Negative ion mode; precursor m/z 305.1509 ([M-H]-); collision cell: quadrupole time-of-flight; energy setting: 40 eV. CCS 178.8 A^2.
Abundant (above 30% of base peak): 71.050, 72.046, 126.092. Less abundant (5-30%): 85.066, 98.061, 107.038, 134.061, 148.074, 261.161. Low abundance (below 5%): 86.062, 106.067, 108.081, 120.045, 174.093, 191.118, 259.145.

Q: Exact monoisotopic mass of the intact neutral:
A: 306.1580
Q: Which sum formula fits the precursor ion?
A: C16H21N2O4-
Q: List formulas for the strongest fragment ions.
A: 261.161 C15H21N2O2-; 134.061 C8H8NO-; 126.092 C7H12NO-; 107.038 C6H5NO-; 72.046 C3H6NO-
Q: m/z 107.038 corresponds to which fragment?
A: C6H5NO-
Q: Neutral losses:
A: CO2 (carbon dioxide) to 261.161
Q: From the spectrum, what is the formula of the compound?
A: C16H22N2O4
Q: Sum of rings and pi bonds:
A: 7
Q: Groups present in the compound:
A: carboxylic acid; amide; methoxy; aniline nitrogen; benzene ring; piperidine
Q: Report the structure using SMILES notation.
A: COc1ccccc1N1CCC(NC(=O)C(C)C(=O)O)CC1
